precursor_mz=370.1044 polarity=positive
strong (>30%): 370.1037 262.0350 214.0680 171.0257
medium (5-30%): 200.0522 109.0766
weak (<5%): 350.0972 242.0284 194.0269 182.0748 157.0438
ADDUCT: [M+H]+
FORMULA: C16H17F2N3O3S
GROUPS: amide; benzene ring; pyrazole
SMILES: Cn1cc(C2CS(=O)CCN2C(=O)c2cccc(OC(F)F)c2)cn1
NAME: 4-[3-(difluoromethoxy)benzoyl]-3-(1-methyl-1H-pyrazol-4-yl)-1lambda4-thiomorpholin-1-one
INSTRUMENT: Bruker timsTOF Pro 2
COLLISION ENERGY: 20 eV
